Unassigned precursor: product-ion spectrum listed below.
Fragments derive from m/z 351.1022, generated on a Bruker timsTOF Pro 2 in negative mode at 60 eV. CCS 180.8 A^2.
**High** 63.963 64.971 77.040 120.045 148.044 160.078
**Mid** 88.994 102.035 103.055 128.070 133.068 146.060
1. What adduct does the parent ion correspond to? [M-H]-
2. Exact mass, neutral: 352.1093
3. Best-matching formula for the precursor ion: C16H19N2O5S-
4. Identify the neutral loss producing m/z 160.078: C6H9NO4S
5. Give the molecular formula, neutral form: C16H20N2O5S
6. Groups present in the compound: carboxylic acid; amide; sulfonamide; benzene ring; piperidine
7. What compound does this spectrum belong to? 1-[(1-benzoylazetidin-3-yl)sulfonyl]piperidine-3-carboxylic acid
8. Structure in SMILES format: O=C(O)C1CCCN(S(=O)(=O)C2CN(C(=O)c3ccccc3)C2)C1
